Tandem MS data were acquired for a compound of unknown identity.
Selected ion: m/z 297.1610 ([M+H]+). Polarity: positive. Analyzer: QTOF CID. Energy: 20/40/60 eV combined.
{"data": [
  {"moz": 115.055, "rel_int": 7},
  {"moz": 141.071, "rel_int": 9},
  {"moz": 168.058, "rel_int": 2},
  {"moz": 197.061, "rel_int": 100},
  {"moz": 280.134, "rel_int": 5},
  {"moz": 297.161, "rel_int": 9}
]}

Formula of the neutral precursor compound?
C18H20N2O2
Which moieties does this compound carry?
amide; primary amine; benzene ring; piperidine
SMILES:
NC1CCCN(C(=O)c2ccccc2Oc2ccccc2)C1
Molecule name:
1-(2-phenoxybenzoyl)piperidin-3-amine
